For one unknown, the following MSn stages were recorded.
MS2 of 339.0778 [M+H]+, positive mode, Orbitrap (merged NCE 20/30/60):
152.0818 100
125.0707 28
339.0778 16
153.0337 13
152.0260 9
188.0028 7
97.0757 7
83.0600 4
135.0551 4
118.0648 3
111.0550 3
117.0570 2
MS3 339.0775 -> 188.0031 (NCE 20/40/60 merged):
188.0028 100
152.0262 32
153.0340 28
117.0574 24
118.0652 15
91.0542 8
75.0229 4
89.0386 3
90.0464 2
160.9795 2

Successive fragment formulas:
C15H17Cl2N4O+ -(C7H9N3O)-> C8H8Cl2N+
1. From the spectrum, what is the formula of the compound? C15H16Cl2N4O
2. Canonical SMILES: Cn1ccnc(N2CCN(c3cccc(Cl)c3Cl)CC2)c1=O
